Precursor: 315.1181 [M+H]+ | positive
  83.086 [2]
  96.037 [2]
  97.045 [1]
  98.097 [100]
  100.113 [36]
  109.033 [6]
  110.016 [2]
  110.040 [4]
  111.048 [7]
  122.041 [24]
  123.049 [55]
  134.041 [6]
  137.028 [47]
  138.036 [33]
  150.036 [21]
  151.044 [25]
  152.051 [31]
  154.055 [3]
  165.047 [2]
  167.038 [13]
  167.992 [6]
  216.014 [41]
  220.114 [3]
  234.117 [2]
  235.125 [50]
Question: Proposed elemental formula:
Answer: C14H19FN2O3S
Question: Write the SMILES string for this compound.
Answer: CC1CCCN(C(=O)c2cc(F)ccc2NS(C)(=O)=O)C1
Question: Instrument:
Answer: Bruker timsTOF Pro 2
Question: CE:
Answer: 40 eV
Question: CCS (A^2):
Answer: 166.3
